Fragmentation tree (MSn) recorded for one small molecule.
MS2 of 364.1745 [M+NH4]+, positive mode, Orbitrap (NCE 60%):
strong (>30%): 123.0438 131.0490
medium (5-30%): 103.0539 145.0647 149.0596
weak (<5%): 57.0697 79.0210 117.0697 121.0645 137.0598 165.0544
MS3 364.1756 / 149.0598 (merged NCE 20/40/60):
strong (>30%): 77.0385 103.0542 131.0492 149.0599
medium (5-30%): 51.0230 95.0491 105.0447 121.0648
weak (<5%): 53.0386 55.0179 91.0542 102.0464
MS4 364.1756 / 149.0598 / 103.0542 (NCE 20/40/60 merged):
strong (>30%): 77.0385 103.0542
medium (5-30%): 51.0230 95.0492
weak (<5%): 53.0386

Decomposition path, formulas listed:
C19H26NO6+, minus C10H17NO4 gives C9H9O2+, minus CH2O2 gives C8H7+
FORMULA: C19H22O6
CLASS: Phenylpropanoids and polyketides > Diarylheptanoids > Linear diarylheptanoids
SMILES: O=C(CCc1ccc(O)c(O)c1)CCC(O)Cc1ccc(O)c(O)c1
